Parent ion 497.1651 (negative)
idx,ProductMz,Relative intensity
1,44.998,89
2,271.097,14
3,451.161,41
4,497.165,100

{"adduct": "[M+HCOO]-", "neutral_mass": "452.1682", "formula": "C22H28O10", "np_class": "Polyketides; Chromanes", "smiles": "C1(C(C)(C)OC2OC(CO)C(O)C(O)C2O)Cc2c(cc3oc(C)cc(=O)c3c2OC)O1", "name": "5-O-Methylvisammioside", "main_genus": "Saposhnikovia", "instrument": "Orbitrap ID-X", "collision_energy": "15% (normalized)"}
